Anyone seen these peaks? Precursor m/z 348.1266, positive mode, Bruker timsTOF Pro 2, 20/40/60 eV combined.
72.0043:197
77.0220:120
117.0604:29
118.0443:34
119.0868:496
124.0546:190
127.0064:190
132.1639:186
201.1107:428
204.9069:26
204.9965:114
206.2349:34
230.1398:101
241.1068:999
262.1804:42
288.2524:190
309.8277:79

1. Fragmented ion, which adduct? [M+H]+
2. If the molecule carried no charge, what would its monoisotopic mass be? 347.1191
3. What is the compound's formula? C18H21NO4S
4. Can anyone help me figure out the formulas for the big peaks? 119.0868 C9H11+
5. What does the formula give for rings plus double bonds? 9
6. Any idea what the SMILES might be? Cc1cc(C)c(S(=O)(=O)NCc2ccccc2CC(=O)O)c(C)c1
